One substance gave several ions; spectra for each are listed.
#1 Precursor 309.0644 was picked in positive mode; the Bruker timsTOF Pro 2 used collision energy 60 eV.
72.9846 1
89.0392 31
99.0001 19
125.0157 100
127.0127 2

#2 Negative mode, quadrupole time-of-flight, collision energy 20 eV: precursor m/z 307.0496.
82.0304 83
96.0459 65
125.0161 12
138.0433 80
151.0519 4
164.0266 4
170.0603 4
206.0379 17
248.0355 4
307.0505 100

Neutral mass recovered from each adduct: 308.0571 from 309.0644 as [M+H]+, 308.0569 from 307.0496 as [M-H]-.
FORMULA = C14H13ClN2O4
FRAGMENTS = from the [M+H]+ precursor, 125.0157 C7H6Cl+, 89.0392 C7H5+
SMILES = Cc1cc(C(=O)N(CC(=O)O)Cc2ccccc2Cl)no1
